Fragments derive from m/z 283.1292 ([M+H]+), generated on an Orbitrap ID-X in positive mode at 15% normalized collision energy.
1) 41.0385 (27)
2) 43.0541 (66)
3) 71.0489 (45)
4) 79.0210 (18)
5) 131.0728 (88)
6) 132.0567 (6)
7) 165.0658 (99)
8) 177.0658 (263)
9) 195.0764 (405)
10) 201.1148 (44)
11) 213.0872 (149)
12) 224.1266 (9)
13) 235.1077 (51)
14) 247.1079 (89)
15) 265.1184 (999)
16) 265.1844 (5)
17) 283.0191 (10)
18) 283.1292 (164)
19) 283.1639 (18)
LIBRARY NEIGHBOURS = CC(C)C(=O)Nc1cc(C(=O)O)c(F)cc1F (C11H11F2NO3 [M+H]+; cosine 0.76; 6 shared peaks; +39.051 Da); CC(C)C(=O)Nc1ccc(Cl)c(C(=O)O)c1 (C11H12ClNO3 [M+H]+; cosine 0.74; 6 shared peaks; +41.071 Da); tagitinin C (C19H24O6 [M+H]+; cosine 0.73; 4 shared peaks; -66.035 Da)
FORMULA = C13H18N2O5
FRAGMENTS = 265.1184 C13H17N2O4+; 247.1079 C13H15N2O3+; 213.0872 C9H13N2O4+; 195.0764 C9H11N2O3+; 177.0658 C9H9N2O2+; 165.0658 C8H9N2O2+; 131.0728 C9H9N+; 43.0541 C3H7+
SMILES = CC(C)C(=O)NC(CO)C(O)c1ccc([N+](=O)[O-])cc1
NAME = Corynecin III
